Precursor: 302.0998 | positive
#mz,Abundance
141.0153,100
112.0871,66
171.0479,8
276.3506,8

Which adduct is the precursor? [M+H-H2O]+. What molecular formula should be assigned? C17H15F2NO3. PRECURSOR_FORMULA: C17H14F2NO2+. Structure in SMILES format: c1ccc(C(C)(CNC(=O)c2cc(F)cc(F)c2)C(=O)O)cc1. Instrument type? Bruker timsTOF Pro 2. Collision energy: 40 eV. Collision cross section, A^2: 168.5.
